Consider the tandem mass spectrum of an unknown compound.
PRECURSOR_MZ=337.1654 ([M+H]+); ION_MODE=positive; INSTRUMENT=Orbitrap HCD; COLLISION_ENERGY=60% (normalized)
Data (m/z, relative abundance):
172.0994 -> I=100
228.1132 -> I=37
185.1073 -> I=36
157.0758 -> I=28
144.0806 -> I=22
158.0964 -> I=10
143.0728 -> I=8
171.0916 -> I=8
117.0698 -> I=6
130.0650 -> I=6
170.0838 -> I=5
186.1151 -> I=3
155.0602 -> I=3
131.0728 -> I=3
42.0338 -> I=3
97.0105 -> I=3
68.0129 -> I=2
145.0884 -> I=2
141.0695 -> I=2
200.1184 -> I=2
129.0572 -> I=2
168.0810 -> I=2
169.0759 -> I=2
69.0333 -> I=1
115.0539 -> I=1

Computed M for [M+H]+: 337.1654 - 1.0073 = 336.1581
Formula: C19H20N4O2, -1.5 ppm, RDBE 12 (one of 22 candidates at 5 ppm).
With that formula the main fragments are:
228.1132 C13H14N3O+, loss of C6H7NO
185.1073 C12H13N2+, loss of C7H8N2O2
172.0994 C11H12N2+, loss of C8H9N2O2
171.0916 C11H11N2+, loss of C8H10N2O2
157.0758 C10H9N2+, loss of C9H12N2O2
Fragment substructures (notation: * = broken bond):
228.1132 *C(=O)NCCc1ccc(-c2ccnn2C)cc1
185.1073 *CCc1ccc(-c2ccnn2C)cc1
172.0994 *Cc1ccc(-c2ccnn2C)cc1
171.0916 *Cc1ccc(-c2ccnn2C)cc1
The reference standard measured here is 5-cyclopropyl-N-{2-[4-(1-methyl-1H-pyrazol-5-yl)phenyl]ethyl}-1,2-oxazole-3-carboxamide, C19H20N4O2, N(CCc1ccc(-c2ccnn2C)cc1)C(=O)c1cc(C2CC2)on1.
